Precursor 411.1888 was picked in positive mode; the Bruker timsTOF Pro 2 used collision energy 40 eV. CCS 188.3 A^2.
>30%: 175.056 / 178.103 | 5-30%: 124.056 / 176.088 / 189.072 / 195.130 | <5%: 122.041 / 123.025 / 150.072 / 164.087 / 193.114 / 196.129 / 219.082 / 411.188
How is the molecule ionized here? [M+H]+. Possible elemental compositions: C26H28ClFO (+0.6 ppm), C24H24F2N2O2 (+2.3 ppm), C16H23FN8O4 (-2.7 ppm), C13H27ClN8O5 (+5.4 ppm), C12H30F3N6O2PS (-6.2 ppm); 125 CHNOPSFCl formulas within 10 ppm. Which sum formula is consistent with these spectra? C24H24F2N2O2. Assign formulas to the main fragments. 164.087 C10H11FN+, 150.072 C9H9FN+, 124.056 C7H7FN+. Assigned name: 3-[5-(2-fluorophenyl)furan-2-yl]-N-{[1-(4-fluorophenyl)pyrrolidin-3-yl]methyl}propanamide. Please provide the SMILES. O=C(CCc1ccc(-c2ccccc2F)o1)NCC1CCN(c2ccc(F)cc2)C1.
